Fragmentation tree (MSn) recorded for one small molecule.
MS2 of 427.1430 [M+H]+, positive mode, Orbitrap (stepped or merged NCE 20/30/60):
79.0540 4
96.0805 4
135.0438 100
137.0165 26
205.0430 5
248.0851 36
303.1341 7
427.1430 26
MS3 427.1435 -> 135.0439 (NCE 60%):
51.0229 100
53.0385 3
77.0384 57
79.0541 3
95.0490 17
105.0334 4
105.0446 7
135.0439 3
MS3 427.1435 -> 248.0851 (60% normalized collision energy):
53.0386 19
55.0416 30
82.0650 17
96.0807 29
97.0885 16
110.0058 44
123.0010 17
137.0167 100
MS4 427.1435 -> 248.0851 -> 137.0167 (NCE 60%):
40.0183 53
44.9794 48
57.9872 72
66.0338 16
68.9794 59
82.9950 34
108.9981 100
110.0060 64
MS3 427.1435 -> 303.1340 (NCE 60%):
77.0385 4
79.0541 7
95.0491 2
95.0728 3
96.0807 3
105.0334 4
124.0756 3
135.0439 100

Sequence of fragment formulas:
C21H23N4O4S+ -(C13H16N4O2S)-> C8H7O2+
C21H23N4O4S+ -(C9H9NO3)-> C12H14N3OS+ -(C6H9NO)-> C6H5N2S+
Question: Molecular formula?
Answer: C21H22N4O4S
Question: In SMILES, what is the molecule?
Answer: O=C(CN1CCC(c2nc(-c3cccs3)no2)CC1)NCc1ccc2c(c1)OCO2
